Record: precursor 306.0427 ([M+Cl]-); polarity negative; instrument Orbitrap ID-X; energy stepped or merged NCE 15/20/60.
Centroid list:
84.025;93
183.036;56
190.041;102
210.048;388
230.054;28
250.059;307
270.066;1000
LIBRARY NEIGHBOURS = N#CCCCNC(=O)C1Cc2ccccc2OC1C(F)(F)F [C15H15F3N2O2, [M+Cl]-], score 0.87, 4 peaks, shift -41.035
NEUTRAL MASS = 271.0733
CANDIDATE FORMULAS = C12H9F4N3 (+0.1 ppm), C7H15F2N5S2 (-1.5 ppm), C9H19ClNO4P (-2.7 ppm), C9H16ClF2N3S (+4.2 ppm); 15 CHNOPSFCl formulas within 5 ppm
FORMULA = C12H9F4N3
FRAGMENTS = 270.066 C12H8F4N3-, 250.059 C12H7F3N3-, 210.048 C12H5FN3-, 183.036 C11H4FN2-, 84.025 C4H3FN-
SMILES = Fc1ccc2ncnc(NC3CC3C(F)(F)F)c2c1
